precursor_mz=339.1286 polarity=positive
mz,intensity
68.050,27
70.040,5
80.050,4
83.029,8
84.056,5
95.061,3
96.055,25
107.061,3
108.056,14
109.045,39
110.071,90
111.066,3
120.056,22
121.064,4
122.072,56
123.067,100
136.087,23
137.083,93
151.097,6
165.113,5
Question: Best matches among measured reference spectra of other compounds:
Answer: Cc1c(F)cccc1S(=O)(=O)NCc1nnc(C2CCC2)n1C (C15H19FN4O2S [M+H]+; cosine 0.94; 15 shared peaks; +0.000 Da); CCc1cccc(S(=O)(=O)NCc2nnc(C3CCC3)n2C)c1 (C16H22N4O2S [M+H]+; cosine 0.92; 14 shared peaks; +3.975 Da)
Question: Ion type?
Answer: [M+Na]+
Question: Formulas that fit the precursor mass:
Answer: C10H20ClF3N6 (+1.2 ppm), C15H19F3N2O2 (-1.5 ppm), C15H22F2N2OS (-8.6 ppm); 41 CHNOPSFCl formulas within 10 ppm
Question: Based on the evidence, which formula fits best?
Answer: C15H19F3N2O2
Question: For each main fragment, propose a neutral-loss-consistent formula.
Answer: 151.097 C7H14NNaO+; 137.083 C8H11NO+; 123.067 C7H9NO+; 122.072 C8H10O+; 120.056 C8H8O+; 110.071 C7H10O+; 108.056 C7H8O+; 68.050 C4H6N+
Question: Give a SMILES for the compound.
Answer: CN1CCN(C(=O)CCc2ccccc2OC(F)(F)F)CC1
Question: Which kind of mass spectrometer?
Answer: Bruker timsTOF Pro 2
Question: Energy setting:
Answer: 60 eV
Question: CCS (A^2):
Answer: 178.8
